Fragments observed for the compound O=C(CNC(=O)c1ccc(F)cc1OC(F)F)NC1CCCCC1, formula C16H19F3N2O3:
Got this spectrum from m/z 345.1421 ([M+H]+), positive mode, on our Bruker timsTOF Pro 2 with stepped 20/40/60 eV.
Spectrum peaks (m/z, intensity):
83.029:2%
83.086:6%
100.112:39%
111.024:2%
113.020:14%
139.019:55%
141.015:16%
189.016:100%
218.043:13%
246.038:25%
345.142:3%
